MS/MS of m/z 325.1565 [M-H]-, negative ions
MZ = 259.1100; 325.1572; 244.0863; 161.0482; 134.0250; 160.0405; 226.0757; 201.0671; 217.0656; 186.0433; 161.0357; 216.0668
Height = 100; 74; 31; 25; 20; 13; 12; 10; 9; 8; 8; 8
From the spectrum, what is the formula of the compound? C19H22N2O3
What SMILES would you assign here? COc1ccc(NC(=O)C2CC3C=CC2C3)c(C(=O)NC2CC2)c1
Putative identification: N-[2-(cyclopropylcarbamoyl)-4-methoxyphenyl]bicyclo[2.2.1]hept-5-ene-2-carboxamide
Instrument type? Bruker timsTOF Pro 2
Energy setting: 20/40/60 eV combined
CCS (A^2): 183.7
